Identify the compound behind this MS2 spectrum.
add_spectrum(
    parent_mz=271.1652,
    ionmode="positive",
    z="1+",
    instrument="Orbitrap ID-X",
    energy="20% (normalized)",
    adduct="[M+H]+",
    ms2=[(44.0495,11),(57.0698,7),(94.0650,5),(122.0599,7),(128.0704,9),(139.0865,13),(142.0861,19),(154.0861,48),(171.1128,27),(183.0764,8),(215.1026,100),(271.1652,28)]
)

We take [M+H]+, so the intact neutral weighs 271.1652 - 1.0073 = 270.1579 Da.
Of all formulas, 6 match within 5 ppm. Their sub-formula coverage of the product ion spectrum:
C13H22N2O4 -0.1 ppm, 100%
C11H24F2N2OS +0.7 ppm, 50%
C8H23ClN6O2 +3.0 ppm, 10%
C7H23N6O3P +3.7 ppm, 29%
C14H23FN2S +4.9 ppm, 9%
For C13H22N2O4, m/z 154.0861 corresponds to C8H12NO2+; C11H24F2N2OS offers no such fragment.
The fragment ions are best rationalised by C13H22N2O4 (delta -0.1 ppm, RDBE 4).
Explaining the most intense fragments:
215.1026 C9H15N2O4+, loss of butene (C4H8)
171.1128 C8H15N2O2+, loss of a Boc group, as isobutene + CO2 (C5H8O2)
154.0861 C8H12NO2+, loss of C5H11NO2
142.0861 C7H12NO2+, loss of C6H11NO2
139.0865 C7H11N2O+, loss of C6H12O3
Substructures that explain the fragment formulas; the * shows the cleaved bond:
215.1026 *OC(=O)N1CC2(CNCC2C(=O)OC)C1
171.1128 *N1CC2(CNCC2C(=O)OC)C1
Pretty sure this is COC(=O)C1CNCC12CN(C(=O)OC(C)(C)C)C2 - formula checks out as C13H22N2O4.
